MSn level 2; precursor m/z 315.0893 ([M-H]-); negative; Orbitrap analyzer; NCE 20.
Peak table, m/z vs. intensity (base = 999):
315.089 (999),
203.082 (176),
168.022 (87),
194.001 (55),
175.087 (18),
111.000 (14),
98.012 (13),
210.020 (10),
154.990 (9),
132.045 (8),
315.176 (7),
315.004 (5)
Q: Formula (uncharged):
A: C17H17ClN2O2
Q: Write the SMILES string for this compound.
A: CC(NC(=O)CNC(=O)c1cccc(Cl)c1)c1ccccc1
